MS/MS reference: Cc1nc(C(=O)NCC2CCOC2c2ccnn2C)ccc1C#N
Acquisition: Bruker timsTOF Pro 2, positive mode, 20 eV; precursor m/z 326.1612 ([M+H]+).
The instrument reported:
over 30%:
153.103 [C8H13N2O+], 165.103 [C9H13N2O+], 174.067 [C9H8N3O+], 326.162 [C17H20N5O2+]
up to 5%:
83.050 [C5H7O+], 135.092 [C8H11N2+], 145.040 [C8H5N2O+], 147.092 [C9H11N2+]
Collision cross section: 183.3
